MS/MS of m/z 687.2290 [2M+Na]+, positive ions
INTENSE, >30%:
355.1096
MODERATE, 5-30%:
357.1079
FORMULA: C17H20N2O3S
INSTRUMENT: Bruker timsTOF Pro 2
COLLISION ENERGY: 20 eV
CCS: 258.5
